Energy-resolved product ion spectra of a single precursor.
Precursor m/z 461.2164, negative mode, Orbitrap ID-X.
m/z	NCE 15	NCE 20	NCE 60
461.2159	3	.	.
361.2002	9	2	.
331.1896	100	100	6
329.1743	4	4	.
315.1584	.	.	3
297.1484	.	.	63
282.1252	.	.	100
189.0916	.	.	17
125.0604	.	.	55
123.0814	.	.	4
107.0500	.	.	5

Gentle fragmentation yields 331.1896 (C20H27O4-) as the main ion, while stronger fragmentation makes 282.1252 (C18H18O3-) the main ion.
ADDUCT: [M-H]-
FRAGMENTS: 331.1896 C20H27O4-, 297.1484 C19H21O3-, 282.1252 C18H18O3-, 189.0916 C12H13O2-, 125.0604 C7H9O2-
FORMULA: C25H34O8
CLASS: Lipids and lipid-like molecules > Steroids and steroid derivatives > Pregnane steroids
NAME: hydrocortisone hemisuccinate
SMILES: CC12CCC(=O)C=C1CCC1C2C(O)CC2(C)C1CCC2(O)C(=O)COC(=O)CCC(=O)O
